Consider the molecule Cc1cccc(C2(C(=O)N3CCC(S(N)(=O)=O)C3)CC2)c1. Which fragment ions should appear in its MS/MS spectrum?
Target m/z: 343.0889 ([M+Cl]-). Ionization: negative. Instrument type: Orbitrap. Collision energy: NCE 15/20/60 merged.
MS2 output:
61.9704[36] "NOS-"
63.9623[10] "O2S-"
79.9811[86] "H2NO2S-"
118.9933[7]
206.9719[15]
307.1118[100] "C15H19N2O3S-"
